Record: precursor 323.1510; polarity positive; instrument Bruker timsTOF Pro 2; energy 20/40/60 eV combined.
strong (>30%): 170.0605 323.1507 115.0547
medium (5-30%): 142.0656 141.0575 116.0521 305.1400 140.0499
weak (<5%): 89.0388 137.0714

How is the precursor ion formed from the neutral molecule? [M+H]+. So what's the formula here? C18H18N4O2. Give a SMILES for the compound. N#CC1(c2ccc(C(=O)NC3CC(O)C3n3cccn3)cc2)CC1. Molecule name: 4-(1-cyanocyclopropyl)-N-[(1S,2R,3R)-3-hydroxy-2-(1H-pyrazol-1-yl)cyclobutyl]benzamide.
